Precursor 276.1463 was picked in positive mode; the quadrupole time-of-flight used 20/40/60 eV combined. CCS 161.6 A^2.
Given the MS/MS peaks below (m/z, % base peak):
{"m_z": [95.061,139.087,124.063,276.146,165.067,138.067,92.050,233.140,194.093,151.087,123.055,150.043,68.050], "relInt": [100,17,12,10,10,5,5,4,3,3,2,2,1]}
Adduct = [M+H]+
Formula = C13H17N5O2
Smiles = COc1ccc(C)nc1NC(=O)NCc1ccnn1C
